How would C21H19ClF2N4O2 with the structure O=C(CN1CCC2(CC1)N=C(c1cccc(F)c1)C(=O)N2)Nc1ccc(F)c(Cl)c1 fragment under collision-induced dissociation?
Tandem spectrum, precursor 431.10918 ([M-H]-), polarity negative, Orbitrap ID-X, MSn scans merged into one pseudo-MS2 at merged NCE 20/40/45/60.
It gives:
short (<5%) at m/z 274.04104, 217.07730, 203.06193, 92.02680.
medium (5-30%) at m/z 395.07417, 157.05320, 431.10983 [C21H18ClF2N4O2-], 230.07308 [C12H9FN3O-], 65.01440 [C3HN2-], 209.07177 [C13H9N2O-], 189.04681 [C10H6FN2O-], 202.05446, 91.03008 [C5H3N2-], 227.03834, 183.06866, 108.02246.
tall (>30%) at m/z 201.02332 [C8H7ClFN2O-], 144.00198 [C6H4ClFN-], 210.07939, 303.07990.
